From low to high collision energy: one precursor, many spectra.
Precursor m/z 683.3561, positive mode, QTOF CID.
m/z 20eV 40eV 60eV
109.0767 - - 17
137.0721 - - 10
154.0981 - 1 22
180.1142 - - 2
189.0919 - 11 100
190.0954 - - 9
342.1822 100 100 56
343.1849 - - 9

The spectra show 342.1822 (C19H24N3O3+) as the strongest signal at low energy, with 189.0919 (C12H13O2+) taking its place at high energy.
- Ion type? [2M+H]+
- Fragment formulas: 342.1822 C19H24N3O3+; 189.0919 C12H13O2+; 154.0981 C7H12N3O+; 137.0721 C7H9N2O+; 109.0767 C6H9N2+
- Which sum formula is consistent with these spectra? C19H23N3O3
- Resolved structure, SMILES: COc1ccc2oc(C(C)NC(=O)Cc3c(C)n[nH]c3C)c(C)c2c1
